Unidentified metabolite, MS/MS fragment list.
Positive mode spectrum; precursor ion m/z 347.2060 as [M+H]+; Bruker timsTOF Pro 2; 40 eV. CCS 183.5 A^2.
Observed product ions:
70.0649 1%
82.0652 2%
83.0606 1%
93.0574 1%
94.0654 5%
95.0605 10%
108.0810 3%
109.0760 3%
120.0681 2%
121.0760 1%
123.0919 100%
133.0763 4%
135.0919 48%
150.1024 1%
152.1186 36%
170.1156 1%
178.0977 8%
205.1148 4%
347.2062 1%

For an [M+H]+ ion, the uncharged species has mass 347.2060 - 1.0073 = 346.1987 Da.
Of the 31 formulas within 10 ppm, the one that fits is C16H25F3N4O (+2.0 ppm, RDBE 5).
Going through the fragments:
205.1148 C9H15F2N2O+, loss of C7H11FN2
178.0977 C9H12N3O+, loss of C7H14F3N
152.1186 C8H14N3+, loss of C8H12F3NO
135.0919 C8H11N2+, loss of C8H15F3N2O
133.0763 C8H9N2+, loss of C8H17F3N2O
123.0919 C7H11N2+, loss of C9H15F3N2O
109.0760 C6H9N2+, loss of C10H17F3N2O
95.0605 C5H7N2+, loss of C11H19F3N2O
94.0654 C6H8N+, loss of C10H18F3N3O
Record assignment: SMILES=C(C)(C)(C)CC(NC(=O)N1CCC(c2cnn(C)c2)C1)C(F)(F)F; formula=C16H25F3N4O
Stereochemistry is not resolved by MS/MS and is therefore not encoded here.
